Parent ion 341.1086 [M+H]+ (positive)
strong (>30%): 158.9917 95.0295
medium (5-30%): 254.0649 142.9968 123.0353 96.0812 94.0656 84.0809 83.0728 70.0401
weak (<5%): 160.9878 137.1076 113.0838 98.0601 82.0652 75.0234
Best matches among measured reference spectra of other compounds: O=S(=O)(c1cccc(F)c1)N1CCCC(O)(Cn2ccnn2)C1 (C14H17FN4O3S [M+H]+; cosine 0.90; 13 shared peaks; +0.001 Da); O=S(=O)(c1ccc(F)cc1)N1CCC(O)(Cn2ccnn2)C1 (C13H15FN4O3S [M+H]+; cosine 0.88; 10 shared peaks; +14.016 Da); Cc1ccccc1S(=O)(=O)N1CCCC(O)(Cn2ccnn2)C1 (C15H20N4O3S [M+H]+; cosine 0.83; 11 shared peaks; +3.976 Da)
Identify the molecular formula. C14H17FN4O3S
What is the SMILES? O=S(=O)(c1ccc(F)cc1)N1CCCC(O)(Cn2ccnn2)C1
Instrument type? Bruker timsTOF Pro 2
CE: 40 eV
CCS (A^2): 174.4
